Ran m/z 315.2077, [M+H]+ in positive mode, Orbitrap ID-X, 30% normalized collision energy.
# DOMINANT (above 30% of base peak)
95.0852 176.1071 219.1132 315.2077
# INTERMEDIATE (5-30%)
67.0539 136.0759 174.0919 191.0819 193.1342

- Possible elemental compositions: C14H29F3N2S (+0.2 ppm), C16H27FN2O3 (-0.5 ppm), C12H26N8S (+1.0 ppm), C11H28ClFN6O (+2.3 ppm), C19H26N2O2 (+3.2 ppm); 11 CHNOPSFCl formulas within 5 ppm
- what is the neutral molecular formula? C19H26N2O2
- The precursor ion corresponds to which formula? C19H27N2O2+
- Give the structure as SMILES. N(C(=O)C(C1CC1)C1CC1)C1CCN(c2ccccc2OC)C1
